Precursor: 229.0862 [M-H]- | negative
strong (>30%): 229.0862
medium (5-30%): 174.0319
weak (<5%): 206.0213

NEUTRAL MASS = 230.0943
FORMULA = C14H14O3
PRECURSOR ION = C14H13O3-
FRAGMENTS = 174.0319 C10H6O3-
NP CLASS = Shikimates and Phenylpropanoids / Coumarins
GROUPS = phenol; benzene ring; prenyl
NAME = Demethylsuberosin
SMILES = C(Cc1cc2ccc(=O)oc2cc1O)=C(C)C
INSTRUMENT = Orbitrap ID-X
COLLISION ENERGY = 20% (normalized)
